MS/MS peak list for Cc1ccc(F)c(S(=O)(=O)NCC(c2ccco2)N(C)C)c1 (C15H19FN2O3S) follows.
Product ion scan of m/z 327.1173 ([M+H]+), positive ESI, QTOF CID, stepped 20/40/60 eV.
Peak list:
80.0498:56 | 81.0338:42 | 83.0294:26 | 108.0454:37 | 109.0456:91 | 109.0529:76 | 173.0073:16 | 282.0601:100
CCS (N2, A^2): 171.3
